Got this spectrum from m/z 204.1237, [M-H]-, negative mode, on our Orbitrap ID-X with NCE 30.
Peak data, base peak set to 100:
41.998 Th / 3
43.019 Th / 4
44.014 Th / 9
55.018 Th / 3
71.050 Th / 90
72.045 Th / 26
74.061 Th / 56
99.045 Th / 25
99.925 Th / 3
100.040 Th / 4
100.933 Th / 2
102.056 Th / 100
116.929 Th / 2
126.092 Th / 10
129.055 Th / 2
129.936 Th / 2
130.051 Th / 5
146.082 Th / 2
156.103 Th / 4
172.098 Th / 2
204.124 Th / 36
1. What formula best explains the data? C9H19NO4
2. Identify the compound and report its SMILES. CC(C)(CO)C(O)C(=O)NCCCO
